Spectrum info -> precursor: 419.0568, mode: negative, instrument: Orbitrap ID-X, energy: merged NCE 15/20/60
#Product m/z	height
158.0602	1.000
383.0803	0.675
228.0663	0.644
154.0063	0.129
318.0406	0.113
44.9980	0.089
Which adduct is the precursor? [M+Cl]-. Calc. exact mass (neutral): 384.0877. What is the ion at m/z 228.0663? C13H10NO3-. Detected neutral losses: ClH (hydrogen chloride) to 383.0803. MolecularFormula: C20H17ClN2O4. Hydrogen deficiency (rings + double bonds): 13. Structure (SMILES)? COC(=O)C(Cc1cc(=O)[nH]c2ccccc12)NC(=O)c1ccc(Cl)cc1. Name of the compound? Rebamipide methyl ester.
